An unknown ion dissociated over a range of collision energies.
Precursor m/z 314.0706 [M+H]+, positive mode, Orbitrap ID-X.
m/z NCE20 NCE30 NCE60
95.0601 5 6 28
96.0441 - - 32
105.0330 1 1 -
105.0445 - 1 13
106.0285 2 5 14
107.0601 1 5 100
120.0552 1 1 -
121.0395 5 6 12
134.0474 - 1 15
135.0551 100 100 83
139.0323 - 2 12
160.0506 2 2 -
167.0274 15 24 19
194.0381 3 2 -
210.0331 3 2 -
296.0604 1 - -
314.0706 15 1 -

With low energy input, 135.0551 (C7H7N2O+) is the prominent product ion; with high energy input, 107.0601 (C6H7N2+) is.
Formula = C14H11N5O2S
Smiles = O=C(CSc1nnc(-c2cccnc2)o1)Nc1ccccn1
